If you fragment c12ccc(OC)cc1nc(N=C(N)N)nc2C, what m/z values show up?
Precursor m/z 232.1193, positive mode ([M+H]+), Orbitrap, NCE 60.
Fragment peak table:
strong (>30%): 173.071 190.097 191.081
medium (5-30%): 130.053 146.060 147.079 158.047 175.074 215.093
weak (<5%): 172.074
